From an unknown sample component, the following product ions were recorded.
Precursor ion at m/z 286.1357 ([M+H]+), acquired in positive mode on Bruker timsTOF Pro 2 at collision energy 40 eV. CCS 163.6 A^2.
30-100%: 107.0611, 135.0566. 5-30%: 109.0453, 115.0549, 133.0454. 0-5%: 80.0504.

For [M+H]+ the neutral molecule weighs 286.1357 - 1.0073 = 285.1284.
Formula: C16H16FN3O, +2.4 ppm, RDBE 10 (one of 21 candidates at 10 ppm).
Diagnostic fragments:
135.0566 C7H7N2O+, loss of C9H10FN
133.0454 C9H6F+, loss of C7H11N3O
109.0453 C7H6F+, loss of C9H11N3O; fluorobenzyl
Spectrum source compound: O=C(CCc1ccncn1)N1CCC1c1ccccc1F, C16H16FN3O.
